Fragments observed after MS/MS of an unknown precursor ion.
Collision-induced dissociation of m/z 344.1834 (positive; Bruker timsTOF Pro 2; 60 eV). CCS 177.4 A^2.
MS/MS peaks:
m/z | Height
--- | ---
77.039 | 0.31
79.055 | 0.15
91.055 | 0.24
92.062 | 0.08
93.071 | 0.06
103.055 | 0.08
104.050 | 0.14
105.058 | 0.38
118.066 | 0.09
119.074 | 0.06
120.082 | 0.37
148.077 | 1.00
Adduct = [M+H]+
Neutral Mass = 343.1757
Diagnostic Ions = 77.039 = phenyl
Formula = C16H21N7O2
Rdbe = 10
Groups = amide; aniline nitrogen; benzene ring; piperazine
Name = 1-{4-[4-(dimethylamino)benzoyl]piperazin-1-yl}-2-(1H-1,2,3,4-tetrazol-1-yl)ethan-1-one
Smiles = C1CN(C(=O)Cn2cnnn2)CCN1C(=O)c1ccc(N(C)C)cc1
